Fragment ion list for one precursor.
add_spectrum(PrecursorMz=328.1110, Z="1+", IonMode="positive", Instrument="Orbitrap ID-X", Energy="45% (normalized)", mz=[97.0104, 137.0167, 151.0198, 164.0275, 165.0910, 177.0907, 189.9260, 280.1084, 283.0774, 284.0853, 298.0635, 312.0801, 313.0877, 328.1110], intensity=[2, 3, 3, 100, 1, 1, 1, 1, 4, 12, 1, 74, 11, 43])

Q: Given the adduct [M+H]+, what is the neutral mass? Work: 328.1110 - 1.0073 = 327.1037 Da.
Searched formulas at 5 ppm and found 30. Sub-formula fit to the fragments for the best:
C16H19ClFNO3 -0.1 ppm, 98%
C17H17N3O2S -1.3 ppm, 99%
C11H16F3N3O5 -1.5 ppm, 96%
C12H20F2NO5P -3.0 ppm, 96%
Going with C17H17N3O2S here - most fragments fit it, -1.3 ppm off, RDBE 11.
Key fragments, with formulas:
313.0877 C16H15N3O2S+, loss of a methyl radical (CH3)
312.0801 C16H14N3O2S+, loss of CH4
284.0853 C15H14N3OS+, loss of C2H4O
164.0275 C7H6N3S+, loss of C10H12O2
151.0198 C6H5N3S+, loss of C11H13O2
Hit: 6,7-dimethoxy-2-{[1,3]thiazolo[4,5-c]pyridin-2-yl}-1,2,3,4-tetrahydroisoquinoline, C17H17N3O2S, COc1cc2c(cc1OC)CN(c1nc3cnccc3s1)CC2
